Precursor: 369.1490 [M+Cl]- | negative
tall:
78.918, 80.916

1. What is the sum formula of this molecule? C20H22N4O
2. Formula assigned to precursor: C20H22ClN4O-
3. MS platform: Orbitrap ID-X
4. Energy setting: NCE 60
